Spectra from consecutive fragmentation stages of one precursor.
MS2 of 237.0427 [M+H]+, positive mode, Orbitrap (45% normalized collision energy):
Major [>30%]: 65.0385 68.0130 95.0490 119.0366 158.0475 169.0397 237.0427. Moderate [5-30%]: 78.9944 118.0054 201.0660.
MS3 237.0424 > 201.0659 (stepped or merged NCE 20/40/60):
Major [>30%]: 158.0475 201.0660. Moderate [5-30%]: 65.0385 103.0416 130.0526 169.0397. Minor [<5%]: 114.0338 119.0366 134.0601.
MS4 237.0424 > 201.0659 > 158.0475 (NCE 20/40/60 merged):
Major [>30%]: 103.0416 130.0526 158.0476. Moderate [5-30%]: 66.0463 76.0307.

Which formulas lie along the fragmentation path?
C11H10ClN2O2+ -(ClH)-> C11H9N2O2+ -(C2H3O)-> C9H6N2O+
Q: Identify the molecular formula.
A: C11H9ClN2O2
Q: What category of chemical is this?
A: Organoheterocyclic compounds > Diazines > Pyridazines and derivatives
Q: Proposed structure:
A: c1c(Cl)nn(-c2ccccc2)c(=O)c1OC
